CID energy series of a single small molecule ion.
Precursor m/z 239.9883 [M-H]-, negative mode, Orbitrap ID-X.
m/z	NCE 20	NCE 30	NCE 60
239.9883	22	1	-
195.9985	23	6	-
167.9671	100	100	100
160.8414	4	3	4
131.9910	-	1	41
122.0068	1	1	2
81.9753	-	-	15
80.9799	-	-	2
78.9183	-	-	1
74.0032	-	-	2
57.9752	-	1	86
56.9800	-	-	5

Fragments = 195.9985 C9H7ClNS-; 167.9671 C7H3ClNS-; 131.9910 C7H2NS-
Formula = C10H8ClNO2S
Smiles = O=C(O)CCc1nc2cc(Cl)ccc2s1
